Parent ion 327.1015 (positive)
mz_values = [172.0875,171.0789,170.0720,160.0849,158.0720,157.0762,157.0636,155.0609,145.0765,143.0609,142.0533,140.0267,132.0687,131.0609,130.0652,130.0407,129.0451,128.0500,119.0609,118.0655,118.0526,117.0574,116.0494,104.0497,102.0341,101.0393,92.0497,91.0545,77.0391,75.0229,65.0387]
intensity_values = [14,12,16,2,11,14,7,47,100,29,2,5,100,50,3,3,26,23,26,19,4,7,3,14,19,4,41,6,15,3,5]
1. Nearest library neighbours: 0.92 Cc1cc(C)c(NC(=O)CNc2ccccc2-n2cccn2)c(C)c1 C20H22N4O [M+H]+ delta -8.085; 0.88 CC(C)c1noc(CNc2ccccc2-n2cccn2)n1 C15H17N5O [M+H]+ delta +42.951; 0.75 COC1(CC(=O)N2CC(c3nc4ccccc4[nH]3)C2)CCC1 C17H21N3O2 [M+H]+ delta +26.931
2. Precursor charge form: [M+H]+
3. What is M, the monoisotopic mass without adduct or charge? 326.0934
4. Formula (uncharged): C17H15ClN4O
5. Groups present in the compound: amide, aniline nitrogen, benzene ring, pyrazole, aryl chloride
6. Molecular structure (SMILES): O=C(CNc1ccccc1-n1cccn1)Nc1cccc(Cl)c1
7. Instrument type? Bruker timsTOF Pro 2
8. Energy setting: 60 eV
9. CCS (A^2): 177.1
